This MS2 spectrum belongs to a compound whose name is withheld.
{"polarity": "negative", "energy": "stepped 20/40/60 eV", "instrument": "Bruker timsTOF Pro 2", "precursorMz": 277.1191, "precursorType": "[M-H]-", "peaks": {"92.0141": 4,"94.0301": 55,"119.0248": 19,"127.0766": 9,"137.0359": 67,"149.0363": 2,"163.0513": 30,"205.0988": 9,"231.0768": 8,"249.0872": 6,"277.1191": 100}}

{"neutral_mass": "278.1267", "precursor_ion": "C14H17N2O4-", "fragments": "163.0513 C8H7N2O2-; 137.0359 C6H5N2O2-; 127.0766 C7H11O2-; 119.0248 C6H3N2O-; 94.0301 C5H4NO-", "formula": "C14H18N2O4", "groups": "ester, amide, phenol, pyridine, piperidine", "smiles": "CCOC(=O)C1CCCN(C(=O)c2cccnc2O)C1"}
